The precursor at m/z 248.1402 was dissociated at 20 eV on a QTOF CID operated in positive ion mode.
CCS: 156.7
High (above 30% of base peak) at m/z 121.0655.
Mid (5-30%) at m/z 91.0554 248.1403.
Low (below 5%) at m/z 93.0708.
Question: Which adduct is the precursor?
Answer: [M+H]+
Question: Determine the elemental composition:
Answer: C13H17N3O2
Question: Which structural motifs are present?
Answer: methoxy; benzene ring
Question: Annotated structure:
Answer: CCCc1nnc(NCc2ccccc2OC)o1
